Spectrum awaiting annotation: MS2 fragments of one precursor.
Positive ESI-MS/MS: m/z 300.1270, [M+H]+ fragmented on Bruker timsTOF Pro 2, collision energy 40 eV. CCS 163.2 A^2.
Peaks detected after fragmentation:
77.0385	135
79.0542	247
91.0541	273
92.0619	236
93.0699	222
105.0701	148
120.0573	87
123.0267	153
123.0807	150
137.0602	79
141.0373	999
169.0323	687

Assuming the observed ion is [M+H]+, M is 300.1270 - 1.0073 = 299.1197 Da.
The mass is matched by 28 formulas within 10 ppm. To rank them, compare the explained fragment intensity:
C14H21NO4S +2.0 ppm, 100%
C12H18FN5OS -6.3 ppm, 78%
C14H22ClN3S -8.6 ppm, 73%
C12H15F2N5O2 +1.1 ppm, 66%
C14H21NO4S accounts for the largest share of fragment intensity and is selected (+2.0 ppm, RDBE 5).
Identify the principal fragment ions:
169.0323 C8H9O2S+, loss of C6H13NO2
141.0373 C7H9OS+, loss of C7H13NO3
93.0699 C7H9+, loss of C7H13NO4S
92.0619 C7H8+, loss of C7H14NO4S
91.0541 C7H7+, loss of C7H15NO4S
We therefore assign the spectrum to CCOc1cc(C)c(C)cc1S(=O)(=O)N1CCOCC1, a compound of formula C14H21NO4S.
